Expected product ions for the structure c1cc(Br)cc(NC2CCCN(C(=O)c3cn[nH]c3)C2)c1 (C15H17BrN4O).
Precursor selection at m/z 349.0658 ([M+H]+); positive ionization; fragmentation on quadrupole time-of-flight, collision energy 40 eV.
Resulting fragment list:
84.081|100 <C5H10N+>
95.025|43 <C4H3N2O+>
178.099|15 <C9H12N3O+>
